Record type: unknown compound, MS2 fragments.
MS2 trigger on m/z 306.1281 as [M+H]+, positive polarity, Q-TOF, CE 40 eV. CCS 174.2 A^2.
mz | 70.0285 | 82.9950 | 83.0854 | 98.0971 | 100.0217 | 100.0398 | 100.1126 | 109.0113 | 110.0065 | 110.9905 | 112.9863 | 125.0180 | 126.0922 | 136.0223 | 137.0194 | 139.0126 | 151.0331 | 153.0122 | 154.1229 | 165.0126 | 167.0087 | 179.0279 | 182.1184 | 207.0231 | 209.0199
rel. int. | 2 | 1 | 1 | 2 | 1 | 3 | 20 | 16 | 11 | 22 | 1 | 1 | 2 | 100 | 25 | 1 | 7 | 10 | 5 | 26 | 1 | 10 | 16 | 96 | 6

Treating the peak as [M+H]+ leaves a neutral of 306.1281 - 1.0073 = 305.1208 Da.
Mass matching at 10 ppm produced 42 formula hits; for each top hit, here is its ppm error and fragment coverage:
C12H20FN3O3S -0.4 ppm, 56%
C13H24NO3PS -2.1 ppm, 58%
C15H19N3O2S +3.4 ppm, 90%
C10H20ClN7S +6.2 ppm, 84%
C8H16FN9OS +8.4 ppm, 59%
Assigning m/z 126.0922 as C7H12NO+ works for C15H19N3O2S; the same peak has no subformula in C10H20ClN7S.
Going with C15H19N3O2S here - most fragments fit it, +3.4 ppm off, RDBE 8.
Main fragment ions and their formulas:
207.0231 C9H7N2O2S+, loss of C6H13N
179.0279 C8H7N2OS+, loss of C7H13NO
165.0126 C7H5N2OS+, loss of C8H15NO
153.0122 C6H5N2OS+, loss of C9H15NO
151.0331 C7H7N2S+, loss of C8H13NO2
137.0194 C6H5N2S+, loss of C9H15NO2
100.1126 C6H14N+, loss of C9H6N2O2S
Proposed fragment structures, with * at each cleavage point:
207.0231 *C(=O)CCc1nnc(-c2ccsc2)o1
179.0279 *CCc1nnc(-c2ccsc2)o1
165.0126 *Cc1nnc(-c2ccsc2)o1
153.0122 *c1nnc(-c2ccsc2)o1
The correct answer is 1-(azepan-1-yl)-3-[5-(thiophen-3-yl)-1,3,4-oxadiazol-2-yl]propan-1-one, C15H19N3O2S, SMILES O=C(CCc1nnc(-c2ccsc2)o1)N1CCCCCC1.
